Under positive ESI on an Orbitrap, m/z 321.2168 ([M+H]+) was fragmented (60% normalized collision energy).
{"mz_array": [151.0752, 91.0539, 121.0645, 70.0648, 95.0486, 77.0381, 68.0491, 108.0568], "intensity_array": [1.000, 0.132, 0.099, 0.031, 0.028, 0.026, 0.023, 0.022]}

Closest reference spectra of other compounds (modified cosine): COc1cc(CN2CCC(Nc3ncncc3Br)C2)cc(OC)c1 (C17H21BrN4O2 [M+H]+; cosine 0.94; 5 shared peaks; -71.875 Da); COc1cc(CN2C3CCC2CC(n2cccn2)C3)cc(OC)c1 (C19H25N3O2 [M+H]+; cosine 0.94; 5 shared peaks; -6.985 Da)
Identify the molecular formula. C18H28N2O3
Top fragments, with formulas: 151.0752 C9H11O2+; 121.0645 C8H9O+; 91.0539 C7H7+; 70.0648 C4H8N+
Which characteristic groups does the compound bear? amide; methoxy; tertiary amine; benzene ring; pyrrolidine
What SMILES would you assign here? COc1cc(CN2CCC(C(=O)NC(C)(C)C)C2)cc(OC)c1
